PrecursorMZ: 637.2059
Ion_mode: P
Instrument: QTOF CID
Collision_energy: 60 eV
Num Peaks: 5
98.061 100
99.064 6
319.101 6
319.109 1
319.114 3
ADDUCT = [2M+H]+
FORMULA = C14H14F4N2O2
SMILES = FC(F)(F)C(F)c1cccc(NC(=O)C2CCC(=O)N2C)c1
